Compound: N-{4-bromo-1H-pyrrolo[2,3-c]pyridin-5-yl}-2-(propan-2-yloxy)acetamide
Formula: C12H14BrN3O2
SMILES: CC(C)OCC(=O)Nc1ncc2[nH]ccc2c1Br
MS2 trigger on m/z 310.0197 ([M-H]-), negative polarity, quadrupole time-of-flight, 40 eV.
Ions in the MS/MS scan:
m/e:
78.920 209.968 131.049 158.036 249.962 130.041 103.030 171.043
INTENSITY:
100 61 7 6 6 3 3 2
annotation:
[Br-] [C7H5BrN3-] - [C8H4N3O-] [C9H5BrN3O-] [C7H4N3-] - -
